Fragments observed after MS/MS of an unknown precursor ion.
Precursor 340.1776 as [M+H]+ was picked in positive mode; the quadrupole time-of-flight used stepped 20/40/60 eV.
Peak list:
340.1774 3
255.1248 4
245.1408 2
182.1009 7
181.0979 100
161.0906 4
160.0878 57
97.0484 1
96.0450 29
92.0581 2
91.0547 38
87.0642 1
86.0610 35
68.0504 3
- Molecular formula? C18H21N5O2
- Which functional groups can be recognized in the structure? tertiary amine; benzene ring; morpholine
- Deduced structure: Cc1oncc1CN1CCOCC1c1ncnn1Cc1ccccc1
